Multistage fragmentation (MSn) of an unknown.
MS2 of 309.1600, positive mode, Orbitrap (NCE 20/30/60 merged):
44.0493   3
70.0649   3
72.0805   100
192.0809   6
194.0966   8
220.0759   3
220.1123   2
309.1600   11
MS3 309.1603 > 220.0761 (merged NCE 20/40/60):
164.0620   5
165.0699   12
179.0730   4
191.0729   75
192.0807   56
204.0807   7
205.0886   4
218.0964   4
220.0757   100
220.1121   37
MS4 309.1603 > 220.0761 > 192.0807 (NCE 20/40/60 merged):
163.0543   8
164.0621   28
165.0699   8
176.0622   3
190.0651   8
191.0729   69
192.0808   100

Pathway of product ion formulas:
C19H21N2O2+ -(C4H11NO)-> C15H10NO+ -(CO)-> C14H10N+
{"adduct": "[M+H]+", "formula": "C19H20N2O2", "smiles": "C1=Cc2ncccc2C(C(=O)OCCN(C)C)c2ccccc21"}
